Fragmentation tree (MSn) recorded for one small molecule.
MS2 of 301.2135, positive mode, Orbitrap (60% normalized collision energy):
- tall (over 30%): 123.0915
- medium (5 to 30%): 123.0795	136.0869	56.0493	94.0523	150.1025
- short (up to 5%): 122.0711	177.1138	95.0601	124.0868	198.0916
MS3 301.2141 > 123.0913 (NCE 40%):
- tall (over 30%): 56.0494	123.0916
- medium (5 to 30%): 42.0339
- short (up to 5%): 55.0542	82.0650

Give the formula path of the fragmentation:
C16H25N6+ -(C9H14N4)-> C7H11N2+
Question: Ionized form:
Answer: [M+H]+
Question: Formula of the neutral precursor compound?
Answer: C16H24N6
Question: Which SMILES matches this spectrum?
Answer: Cc1nccc(N2CCN(Cc3c(C)nn(C)c3C)CC2)n1
